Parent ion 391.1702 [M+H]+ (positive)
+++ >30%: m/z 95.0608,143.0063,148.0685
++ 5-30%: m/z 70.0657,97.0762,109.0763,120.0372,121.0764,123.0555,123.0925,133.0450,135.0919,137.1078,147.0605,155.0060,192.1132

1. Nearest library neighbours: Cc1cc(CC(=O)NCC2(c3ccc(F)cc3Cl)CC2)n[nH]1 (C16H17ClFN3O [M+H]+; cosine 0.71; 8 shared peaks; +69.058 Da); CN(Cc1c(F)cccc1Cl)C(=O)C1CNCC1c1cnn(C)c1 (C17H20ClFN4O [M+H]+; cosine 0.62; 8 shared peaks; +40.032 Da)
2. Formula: C20H24ClFN4O
3. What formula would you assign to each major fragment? 155.0060 C8H5ClF+, 148.0685 C10H9F+, 147.0605 C10H8F+, 143.0063 C7H5ClF+, 137.1078 C8H13N2+, 123.0555 C6H7N2O+, 95.0608 C5H7N2+, 70.0657 C4H8N+
4. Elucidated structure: Cn1nccc1C1CCCN(C(=O)NCC2(c3ccc(F)cc3Cl)CC2)C1
5. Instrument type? Bruker timsTOF Pro 2
6. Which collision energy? 60 eV
7. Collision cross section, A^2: 187.2
